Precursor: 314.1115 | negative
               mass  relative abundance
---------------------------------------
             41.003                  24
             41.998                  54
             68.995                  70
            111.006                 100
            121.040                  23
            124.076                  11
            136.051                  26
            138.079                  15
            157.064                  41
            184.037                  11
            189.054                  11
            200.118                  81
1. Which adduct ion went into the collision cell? [M-H]-
2. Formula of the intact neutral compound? C14H16F3N3O2
3. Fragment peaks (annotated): 200.118 C12H14N3-, 157.064 C9H7N3-, 138.079 C7H10N2O-, 124.076 C7H10NO-, 121.040 C6H5N2O-, 68.995 CF3-, 41.998 CNO-, 41.003 C2HO-
4. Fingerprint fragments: 41.998 = cyanate
5. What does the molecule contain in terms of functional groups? amide; alcohol; pyridine; trifluoromethyl
6. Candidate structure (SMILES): CC(C)CC1=NN(C(=O)c2ccncc2)C(O)(C(F)(F)F)C1
7. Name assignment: 3-isobutyl-1-isonicotinoyl-5-(trifluoromethyl)-4,5-dihydro-1H-pyrazol-5-ol
8. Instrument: Orbitrap ID-X
9. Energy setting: 60% (normalized)
